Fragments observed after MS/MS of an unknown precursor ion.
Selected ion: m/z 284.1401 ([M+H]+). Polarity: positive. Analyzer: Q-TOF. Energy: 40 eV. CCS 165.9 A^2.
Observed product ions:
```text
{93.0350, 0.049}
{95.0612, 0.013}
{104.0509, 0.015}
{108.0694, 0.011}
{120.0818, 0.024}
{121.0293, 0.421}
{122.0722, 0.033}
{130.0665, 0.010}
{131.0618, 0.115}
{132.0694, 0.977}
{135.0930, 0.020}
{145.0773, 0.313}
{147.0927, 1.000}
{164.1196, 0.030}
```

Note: [M+H]+ assumed; M = 284.1401 - 1.0073 = 283.1328 Da.
Tolerance 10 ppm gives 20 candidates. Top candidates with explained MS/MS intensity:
C13H18FN3O3 -1.4 ppm, 98%
C16H17N3O2 +2.6 ppm, 98%
C13H21N3O2S -9.3 ppm, 98%
Tie-break: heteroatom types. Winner C16H17N3O2 (+2.6 ppm, RDBE 10); runner-up C13H18FN3O3 needs more element kinds.
Explained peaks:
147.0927 C9H11N2+, loss of C7H7NO2
145.0773 C9H9N2+, loss of C7H9NO2
132.0694 C8H8N2+, loss of C8H10NO2
131.0618 C8H7N2+, loss of C8H11NO2
121.0293 C7H5O2+, loss of C9H13N3
Identified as N-[cyclopropyl(4-methylpyrimidin-2-yl)methyl]-2-hydroxybenzamide (C16H17N3O2); SMILES: Cc1ccnc(C(NC(=O)c2ccccc2O)C2CC2)n1
